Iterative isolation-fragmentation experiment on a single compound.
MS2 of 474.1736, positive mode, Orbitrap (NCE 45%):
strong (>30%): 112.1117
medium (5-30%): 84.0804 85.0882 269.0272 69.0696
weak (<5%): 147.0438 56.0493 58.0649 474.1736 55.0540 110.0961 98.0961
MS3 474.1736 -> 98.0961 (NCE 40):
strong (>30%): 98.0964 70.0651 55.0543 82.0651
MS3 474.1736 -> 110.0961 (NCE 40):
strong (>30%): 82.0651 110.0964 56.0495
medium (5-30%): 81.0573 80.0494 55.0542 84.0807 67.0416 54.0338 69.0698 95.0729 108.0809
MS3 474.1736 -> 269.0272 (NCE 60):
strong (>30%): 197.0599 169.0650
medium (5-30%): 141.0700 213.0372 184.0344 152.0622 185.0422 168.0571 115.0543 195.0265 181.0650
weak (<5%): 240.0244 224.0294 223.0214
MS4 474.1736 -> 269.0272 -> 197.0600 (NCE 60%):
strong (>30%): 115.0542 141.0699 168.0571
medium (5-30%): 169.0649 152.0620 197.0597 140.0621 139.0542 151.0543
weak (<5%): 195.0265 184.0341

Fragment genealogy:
C28H28NO4S+ -(C22H16O4S)-> C6H12N+
C28H28NO4S+ -(C21H16O4S)-> C7H12N+
C28H28NO4S+ -(C13H19NO)-> C15H9O3S+
{"adduct": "[M+H]+", "formula": "C28H27NO4S", "smiles": "O=C(c1ccc(OCCN2CCCCC2)cc1)c1c(-c2ccc(O)cc2)sc2cc(O)ccc12", "name": "raloxifene"}
